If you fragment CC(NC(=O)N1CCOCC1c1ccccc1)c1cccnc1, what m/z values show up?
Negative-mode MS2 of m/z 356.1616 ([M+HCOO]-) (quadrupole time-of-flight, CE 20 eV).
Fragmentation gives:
mz[132.082] = 1000 C9H10N-
mz[147.056] = 66 C8H7N2O-
mz[162.092] = 210 C10H12NO-
mz[310.158] = 563 C18H20N3O2-
CCS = 185.9
